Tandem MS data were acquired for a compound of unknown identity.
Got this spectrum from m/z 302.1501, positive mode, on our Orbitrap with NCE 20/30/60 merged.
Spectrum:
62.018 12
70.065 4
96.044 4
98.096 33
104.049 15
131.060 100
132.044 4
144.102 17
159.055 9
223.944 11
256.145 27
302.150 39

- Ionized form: [M+H]+
- What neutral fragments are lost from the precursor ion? CH2O2 (formic acid (or H2O + CO)) to 256.145
- Based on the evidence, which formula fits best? C16H19N3O3
- Does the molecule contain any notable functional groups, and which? carboxylic acid, amide, pyridine, piperidine, pyrazole
- Proposed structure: CC1(C(=O)O)CCCN(C(=O)Cc2cnn3ccccc23)C1
